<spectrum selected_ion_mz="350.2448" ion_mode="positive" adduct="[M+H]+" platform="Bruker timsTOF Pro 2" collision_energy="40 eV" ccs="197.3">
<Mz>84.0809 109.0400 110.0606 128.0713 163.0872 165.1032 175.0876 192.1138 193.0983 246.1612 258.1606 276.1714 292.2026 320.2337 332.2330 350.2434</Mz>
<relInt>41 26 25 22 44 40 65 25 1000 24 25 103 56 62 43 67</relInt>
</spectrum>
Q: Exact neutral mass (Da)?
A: 349.2365
Q: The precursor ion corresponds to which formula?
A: C19H32N3O3+
Q: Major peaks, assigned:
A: 332.2330 C19H30N3O2+, 320.2337 C18H30N3O2+, 292.2026 C16H26N3O2+, 276.1714 C15H22N3O2+, 193.0983 C10H13N2O2+, 175.0876 C10H11N2O+, 163.0872 C9H11N2O+, 84.0809 C5H10N+
Q: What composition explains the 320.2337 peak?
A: C18H30N3O2+
Q: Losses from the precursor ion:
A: H2O (water) to 332.2330, CH2O (formaldehyde) to 320.2337
Q: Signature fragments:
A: 84.0809 = tetrahydropyridinium (piperidine type)
Q: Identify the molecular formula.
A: C19H31N3O3
Q: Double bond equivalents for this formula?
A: 6
Q: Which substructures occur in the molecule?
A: amide, piperidine, pyrazole
Q: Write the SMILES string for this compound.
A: CC(C)COC1CCN(C(=O)c2cc(C3CCOCC3)nn2C)CC1
Q: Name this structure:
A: 1-[1-methyl-3-(oxan-4-yl)-1H-pyrazole-5-carbonyl]-4-(2-methylpropoxy)piperidine
